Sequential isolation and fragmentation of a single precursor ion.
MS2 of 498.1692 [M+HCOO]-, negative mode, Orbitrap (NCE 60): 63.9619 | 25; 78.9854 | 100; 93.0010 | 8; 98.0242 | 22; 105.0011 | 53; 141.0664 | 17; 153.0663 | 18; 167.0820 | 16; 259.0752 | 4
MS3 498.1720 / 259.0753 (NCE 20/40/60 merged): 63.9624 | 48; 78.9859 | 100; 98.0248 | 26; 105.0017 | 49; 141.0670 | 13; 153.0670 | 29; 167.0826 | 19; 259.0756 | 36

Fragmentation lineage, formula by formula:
C25H28N3O6S-, minus C15H13NO2 gives C10H15N2O4S-
FORMULA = C24H27N3O4S
SMILES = O=C(NCCN1CCS(=O)(=O)CC1)C1CC(=O)N(c2ccc3c(c2)Cc2ccccc2-3)C1
